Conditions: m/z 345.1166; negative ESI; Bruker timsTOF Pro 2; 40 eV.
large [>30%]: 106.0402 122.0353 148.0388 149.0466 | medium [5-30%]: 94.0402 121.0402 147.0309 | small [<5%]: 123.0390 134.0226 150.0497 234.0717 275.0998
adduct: [M-H]-
formula: C17H16F2N4O2
fragments: 149.0466 C6H5N4O-, 147.0309 C6H3N4O-, 122.0353 C5H4N3O-, 106.0402 C5H4N3-, 94.0402 C4H4N3-
smiles: Cc1noc2ncnc(NC3CCCc4cc(OC(F)F)ccc43)c12
